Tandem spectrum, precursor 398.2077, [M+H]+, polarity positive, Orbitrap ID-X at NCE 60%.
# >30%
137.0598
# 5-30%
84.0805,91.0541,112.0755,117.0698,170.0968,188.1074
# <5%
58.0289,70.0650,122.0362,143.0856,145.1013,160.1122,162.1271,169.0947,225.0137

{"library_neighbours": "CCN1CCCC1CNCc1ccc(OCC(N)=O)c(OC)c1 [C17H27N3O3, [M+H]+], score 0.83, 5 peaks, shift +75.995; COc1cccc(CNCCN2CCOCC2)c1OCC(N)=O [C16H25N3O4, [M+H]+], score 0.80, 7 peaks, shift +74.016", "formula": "C22H27N3O4", "fragments": "188.1074 C12H14NO+; 137.0598 C8H9O2+; 91.0541 C7H7+", "diagnostic_ions": "91.0541 = benzyl/tropylium; 70.0650 = pyrrolinium (proline/pyrrolidine immonium)", "smiles": "COc1cc(CNC(=O)N2CCCC2Cc2ccccc2)ccc1OCC(N)=O"}
